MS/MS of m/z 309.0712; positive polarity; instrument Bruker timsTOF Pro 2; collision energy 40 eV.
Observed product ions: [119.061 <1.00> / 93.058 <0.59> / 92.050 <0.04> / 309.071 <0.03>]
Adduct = [M+H]+
Formula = C14H13FN2O3S
Rdbe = 9
Name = 1-(4-fluoro-3-methoxybenzenesulfonyl)-1H,2H,3H-pyrrolo[3,2-c]pyridine
Smiles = COc1cc(S(=O)(=O)N2CCc3cnccc32)ccc1F
